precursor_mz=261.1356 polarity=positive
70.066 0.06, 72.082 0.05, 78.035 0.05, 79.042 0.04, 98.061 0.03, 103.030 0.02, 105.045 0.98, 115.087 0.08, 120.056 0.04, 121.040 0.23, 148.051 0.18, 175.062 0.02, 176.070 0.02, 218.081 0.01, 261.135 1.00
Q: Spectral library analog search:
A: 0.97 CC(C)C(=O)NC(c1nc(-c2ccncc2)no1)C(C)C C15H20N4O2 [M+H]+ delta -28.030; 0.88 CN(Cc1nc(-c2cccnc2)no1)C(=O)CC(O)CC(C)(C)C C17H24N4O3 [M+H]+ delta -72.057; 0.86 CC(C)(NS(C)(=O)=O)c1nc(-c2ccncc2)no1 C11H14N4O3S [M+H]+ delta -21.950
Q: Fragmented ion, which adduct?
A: [M+H]+
Q: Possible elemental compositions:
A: C8H19F3N4S (+0.3 ppm), C12H21ClN2O2 (-3.2 ppm), C13H16N4O2 (+3.8 ppm), C7H18F2N4O4 (-5.0 ppm); 12 CHNOPSFCl formulas within 10 ppm
Q: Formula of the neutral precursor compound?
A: C13H16N4O2
Q: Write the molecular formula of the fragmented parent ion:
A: C13H17N4O2+
Q: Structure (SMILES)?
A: CC(=O)NC(c1nc(-c2ccncc2)no1)C(C)C
Q: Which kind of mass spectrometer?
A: Bruker timsTOF Pro 2
Q: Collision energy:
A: stepped 20/40/60 eV
Q: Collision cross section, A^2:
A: 170.0
